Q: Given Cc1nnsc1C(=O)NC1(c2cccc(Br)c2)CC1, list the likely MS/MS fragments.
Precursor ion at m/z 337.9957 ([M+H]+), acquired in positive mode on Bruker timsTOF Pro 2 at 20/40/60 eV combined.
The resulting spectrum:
101.018 999
115.054 156
116.063 106
131.073 28
159.068 22
169.971 20
237.986 41
337.997 780
